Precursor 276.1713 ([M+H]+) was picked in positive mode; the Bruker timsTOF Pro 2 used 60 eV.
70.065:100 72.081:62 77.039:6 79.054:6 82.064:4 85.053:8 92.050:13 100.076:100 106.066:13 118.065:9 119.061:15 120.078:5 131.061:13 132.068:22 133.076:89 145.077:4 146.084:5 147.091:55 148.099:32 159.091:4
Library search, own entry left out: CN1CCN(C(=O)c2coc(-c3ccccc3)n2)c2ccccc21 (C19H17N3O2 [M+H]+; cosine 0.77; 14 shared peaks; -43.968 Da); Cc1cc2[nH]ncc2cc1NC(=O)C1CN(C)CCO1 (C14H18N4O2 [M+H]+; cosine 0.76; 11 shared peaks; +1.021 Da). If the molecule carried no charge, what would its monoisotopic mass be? 275.1634. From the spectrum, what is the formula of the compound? C15H21N3O2. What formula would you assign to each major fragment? 147.091 C9H11N2+, 133.076 C8H9N2+, 100.076 C5H10NO+, 72.081 C4H10N+, 70.065 C4H8N+. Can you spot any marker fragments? 100.076 = methylene-morpholinium. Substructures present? amide; tertiary amine; aniline nitrogen; benzene ring; morpholine. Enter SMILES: CN1CCOC(C(=O)N2CCN(C)c3ccccc32)C1. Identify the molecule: 1-methyl-4-(4-methylmorpholine-2-carbonyl)-1,2,3,4-tetrahydroquinoxaline.
